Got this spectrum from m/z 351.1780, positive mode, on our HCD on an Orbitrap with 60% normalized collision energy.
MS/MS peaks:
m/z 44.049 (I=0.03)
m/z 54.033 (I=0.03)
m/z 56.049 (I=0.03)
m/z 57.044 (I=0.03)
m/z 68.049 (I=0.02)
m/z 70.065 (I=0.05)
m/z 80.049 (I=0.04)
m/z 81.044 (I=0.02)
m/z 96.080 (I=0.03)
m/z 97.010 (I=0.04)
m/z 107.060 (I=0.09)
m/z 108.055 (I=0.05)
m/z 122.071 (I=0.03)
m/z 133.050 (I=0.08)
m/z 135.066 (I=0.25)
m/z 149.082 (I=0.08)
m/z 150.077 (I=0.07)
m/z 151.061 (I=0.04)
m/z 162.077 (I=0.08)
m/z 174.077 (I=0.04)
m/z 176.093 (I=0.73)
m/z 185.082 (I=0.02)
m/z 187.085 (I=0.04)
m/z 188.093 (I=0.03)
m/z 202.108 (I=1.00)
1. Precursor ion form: [M+H]+
2. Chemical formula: C16H18N10
3. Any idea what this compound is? 9-methyl-6-(4-{3-methyl-[1,2,4]triazolo[4,3-b]pyridazin-6-yl}piperazin-1-yl)-9H-purine
4. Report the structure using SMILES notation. N1(c2ccc3nnc(C)n3n2)CCN(c2ncnc3c2ncn3C)CC1
